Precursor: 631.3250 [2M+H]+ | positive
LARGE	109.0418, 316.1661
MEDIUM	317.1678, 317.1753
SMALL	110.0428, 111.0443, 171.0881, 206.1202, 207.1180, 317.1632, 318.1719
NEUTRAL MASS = 315.1583
FORMULA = C17H21N3O3
SMILES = COc1cc2c(cc1OC)CCN(C(=O)c1cnn(C)c1)CC2
INSTRUMENT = Bruker timsTOF Pro 2
COLLISION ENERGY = 40 eV
CCS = 239.2
